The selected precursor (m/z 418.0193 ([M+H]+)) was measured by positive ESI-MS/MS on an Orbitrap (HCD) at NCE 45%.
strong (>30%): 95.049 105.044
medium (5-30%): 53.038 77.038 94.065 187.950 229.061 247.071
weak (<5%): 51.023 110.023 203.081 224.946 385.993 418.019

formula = C18H13BrFN3O3
smiles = COc1cc(=O)n(-c2ccccc2)nc1C(=O)Nc1ccc(Br)cc1F
name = N-(4-bromo-2-fluorophenyl)-4-methoxy-6-oxo-1-phenyl-1,6-dihydropyridazine-3-carboxamide
